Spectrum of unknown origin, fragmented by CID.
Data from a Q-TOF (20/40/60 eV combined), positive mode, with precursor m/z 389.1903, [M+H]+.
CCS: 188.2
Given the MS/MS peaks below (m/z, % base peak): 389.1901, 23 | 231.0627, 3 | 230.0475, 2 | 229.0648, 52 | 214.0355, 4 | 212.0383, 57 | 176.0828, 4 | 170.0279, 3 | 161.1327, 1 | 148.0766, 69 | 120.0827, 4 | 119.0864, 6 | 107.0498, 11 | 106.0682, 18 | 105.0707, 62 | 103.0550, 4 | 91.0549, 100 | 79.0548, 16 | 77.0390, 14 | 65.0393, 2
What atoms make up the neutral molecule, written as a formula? C21H28N2O3S. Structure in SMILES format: CC(=O)Nc1cc(S(=O)(=O)NCC(Cc2ccccc2)C(C)C)ccc1C.
